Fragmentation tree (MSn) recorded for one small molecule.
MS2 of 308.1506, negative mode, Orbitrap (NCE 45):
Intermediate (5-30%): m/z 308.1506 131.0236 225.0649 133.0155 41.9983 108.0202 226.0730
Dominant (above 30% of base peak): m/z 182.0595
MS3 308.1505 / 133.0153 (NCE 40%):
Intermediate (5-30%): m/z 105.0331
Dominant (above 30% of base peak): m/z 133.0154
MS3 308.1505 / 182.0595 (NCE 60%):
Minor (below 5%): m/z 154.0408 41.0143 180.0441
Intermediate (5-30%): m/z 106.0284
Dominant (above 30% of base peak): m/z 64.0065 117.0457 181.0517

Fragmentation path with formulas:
C17H18N5O-, minus C12H17N gives C5HN4O-
C17H18N5O-, minus C7H12NO gives C10H6N4-
How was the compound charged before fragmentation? [M-H]-. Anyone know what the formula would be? C17H19N5O. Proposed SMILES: c1ccc(Oc2nc(NC3CCCCC3)c3[nH]cnc3n2)cc1.
